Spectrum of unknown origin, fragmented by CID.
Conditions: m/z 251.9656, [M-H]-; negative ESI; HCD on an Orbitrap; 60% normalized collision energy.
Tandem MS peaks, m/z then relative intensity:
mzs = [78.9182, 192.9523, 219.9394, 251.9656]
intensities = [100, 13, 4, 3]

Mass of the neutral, [M-H]- basis: 251.9656 + 1.0073 = 252.9729 Da
The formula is C10H8BrNO2 (-3.8 ppm, RDBE 7).
Assigned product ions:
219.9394 C9H3BrNO-, loss of methanol (CH4O)
192.9523 C8H4BrN-, loss of C2H3O2
78.9182 Br-, loss of C10H7NO2; bromide
Natural-product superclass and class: Alkaloids / Tryptophan alkaloids / Simple indole alkaloids
Output: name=Methyl 6-bromo-1H-indole-3-carboxylate; formula=C10H8BrNO2; smiles=COC(=O)c1c[nH]c2cc(Br)ccc12
